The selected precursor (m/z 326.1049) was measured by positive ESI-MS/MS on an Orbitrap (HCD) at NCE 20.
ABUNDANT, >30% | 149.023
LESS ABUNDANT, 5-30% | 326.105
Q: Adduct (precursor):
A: [M+H]+
Q: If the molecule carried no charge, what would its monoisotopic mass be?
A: 325.0984
Q: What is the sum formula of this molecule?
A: C15H19NO5S
Q: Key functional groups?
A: amide; sulfone; benzene ring
Q: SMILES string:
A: CC(C)CS(=O)(=O)C1CN(C(=O)c2ccc3c(c2)OCO3)C1
